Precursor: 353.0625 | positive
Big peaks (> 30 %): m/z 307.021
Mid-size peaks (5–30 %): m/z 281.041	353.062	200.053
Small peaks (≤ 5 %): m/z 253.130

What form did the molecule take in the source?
[M+H]+
Which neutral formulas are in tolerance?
C15H16N2O4S2 (+0.2 ppm), C7H16Cl2F2N8S (-3.3 ppm), C9H19Cl2FN4O3S (+3.8 ppm); 71 CHNOPSFCl formulas within 5 ppm
Give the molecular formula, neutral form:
C15H16N2O4S2
Fragment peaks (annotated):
307.021 C13H11N2O3S2+, 281.041 C12H13N2O2S2+, 200.053 C12H10NS+
Compound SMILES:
CCOC(=O)NS(=O)(=O)c1cnccc1Sc1cccc(C)c1
MS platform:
Orbitrap ID-X
Energy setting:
NCE 30
